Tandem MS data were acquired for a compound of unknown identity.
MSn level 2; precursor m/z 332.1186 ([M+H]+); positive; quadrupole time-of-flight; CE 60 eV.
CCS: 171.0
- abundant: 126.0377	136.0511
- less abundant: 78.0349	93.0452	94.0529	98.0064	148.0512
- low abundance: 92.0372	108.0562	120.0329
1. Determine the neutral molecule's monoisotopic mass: 331.1103
2. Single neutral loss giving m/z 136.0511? C9H12N2OS
3. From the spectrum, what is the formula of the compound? C15H17N5O2S
4. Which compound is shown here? 3-{3-oxo-2H,3H-[1,2,4]triazolo[4,3-a]pyridin-2-yl}-N-[3-(1,3-thiazol-2-yl)propyl]propanamide
5. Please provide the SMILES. O=C(CCn1nc2ccccn2c1=O)NCCCc1nccs1
